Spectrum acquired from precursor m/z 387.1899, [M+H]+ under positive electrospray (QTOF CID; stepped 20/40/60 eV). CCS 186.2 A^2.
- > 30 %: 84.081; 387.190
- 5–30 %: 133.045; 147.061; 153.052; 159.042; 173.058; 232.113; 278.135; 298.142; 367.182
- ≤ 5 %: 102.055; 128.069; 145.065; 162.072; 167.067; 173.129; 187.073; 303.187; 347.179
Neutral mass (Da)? 386.1817
Which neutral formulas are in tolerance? C16H35ClN2O2S2 (-0.6 ppm), C14H29ClF2N6S (-1.2 ppm), C19H25F3N2O3 (+2.3 ppm), C24H28ClFO (+3.5 ppm); 85 CHNOPSFCl formulas within 10 ppm
Which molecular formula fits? C19H25F3N2O3
Elemental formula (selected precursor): C19H26F3N2O3+
Which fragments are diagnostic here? 84.081 = tetrahydropyridinium (piperidine type)
Structure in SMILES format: CC(CC(=O)N1CCC(N(C)CC(=O)O)CC1)c1ccccc1C(F)(F)F
